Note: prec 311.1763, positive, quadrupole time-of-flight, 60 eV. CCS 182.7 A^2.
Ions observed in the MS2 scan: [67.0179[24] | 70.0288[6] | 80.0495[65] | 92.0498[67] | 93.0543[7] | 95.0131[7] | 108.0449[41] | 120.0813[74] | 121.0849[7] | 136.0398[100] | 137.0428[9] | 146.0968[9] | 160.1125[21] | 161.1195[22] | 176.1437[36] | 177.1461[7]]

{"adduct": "[M+H]+", "candidate_formulas": "C12H22N8S (+0.7 ppm), C19H22N2O2 (+2.9 ppm), C9H23FN8OS (-3.0 ppm), C14H23ClN6 (+5.6 ppm); 25 CHNOPSFCl formulas within 10 ppm", "formula": "C19H22N2O2", "fragments": "136.0398 C7H6NO2+; 120.0813 C8H10N+; 108.0449 C6H6NO+; 92.0498 C6H6N+; 80.0495 C5H6N+", "smiles": "Cc1cc(=O)c(C(=O)N2CCc3cc(C(C)(C)C)ccc32)c[nH]1"}
